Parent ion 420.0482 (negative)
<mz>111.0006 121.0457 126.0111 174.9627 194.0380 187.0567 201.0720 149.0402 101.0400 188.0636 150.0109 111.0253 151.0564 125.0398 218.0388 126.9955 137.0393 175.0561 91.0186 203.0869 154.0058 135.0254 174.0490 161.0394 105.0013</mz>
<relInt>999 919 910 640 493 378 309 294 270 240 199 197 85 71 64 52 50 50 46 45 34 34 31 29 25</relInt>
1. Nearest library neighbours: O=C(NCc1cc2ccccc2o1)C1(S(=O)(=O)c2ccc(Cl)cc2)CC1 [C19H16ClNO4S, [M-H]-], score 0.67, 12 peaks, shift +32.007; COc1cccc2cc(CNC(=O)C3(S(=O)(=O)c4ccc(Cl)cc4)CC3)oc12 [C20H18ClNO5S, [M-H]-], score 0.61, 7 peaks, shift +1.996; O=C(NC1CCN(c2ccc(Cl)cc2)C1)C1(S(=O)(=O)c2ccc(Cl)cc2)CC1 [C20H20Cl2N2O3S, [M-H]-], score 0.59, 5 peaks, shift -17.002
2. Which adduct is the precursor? [M-H]-
3. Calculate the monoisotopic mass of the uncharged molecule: 421.0551
4. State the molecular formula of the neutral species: C20H17ClFNO4S
5. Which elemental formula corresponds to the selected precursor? C20H16ClFNO4S-
6. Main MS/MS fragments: 174.9627 C6H4ClO2S-; 151.0564 C9H8FO-; 135.0254 C8H4FO-; 125.0398 C10H5-; 121.0457 C8H6F-; 111.0006 C6H4Cl-; 101.0400 C8H5-
7. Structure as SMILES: Cc1c(CNC(=O)C2(S(=O)(=O)c3ccc(Cl)cc3)CC2)oc2ccc(F)cc12
8. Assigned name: 1-(4-chlorobenzenesulfonyl)-N-[(5-fluoro-3-methyl-1-benzofuran-2-yl)methyl]cyclopropane-1-carboxamide
9. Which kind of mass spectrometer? Bruker timsTOF Pro 2
10. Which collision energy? 60 eV
11. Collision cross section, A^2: 193.3
